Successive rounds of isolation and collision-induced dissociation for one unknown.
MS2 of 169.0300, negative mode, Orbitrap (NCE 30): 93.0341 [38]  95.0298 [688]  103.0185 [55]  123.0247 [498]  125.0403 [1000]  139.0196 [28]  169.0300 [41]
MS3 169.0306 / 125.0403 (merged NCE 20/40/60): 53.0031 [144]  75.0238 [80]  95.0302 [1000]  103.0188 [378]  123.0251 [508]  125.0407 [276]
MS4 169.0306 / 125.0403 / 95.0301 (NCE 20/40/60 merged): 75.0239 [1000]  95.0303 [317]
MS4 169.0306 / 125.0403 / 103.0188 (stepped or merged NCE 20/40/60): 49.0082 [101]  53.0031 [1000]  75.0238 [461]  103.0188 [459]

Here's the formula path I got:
C8H6FO3-, minus CO2 gives C7H6FO-, minus CH2O gives C6H4F-
C8H6FO3-, minus CO2 gives C7H6FO-, minus FH3 gives C7H3O-
- Give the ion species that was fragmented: [M-H]-
- Deduce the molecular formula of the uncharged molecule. C8H7FO3
- 2D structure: O=C(O)C(O)c1ccc(F)cc1
- Compound: 4-Fluoromandelic acid
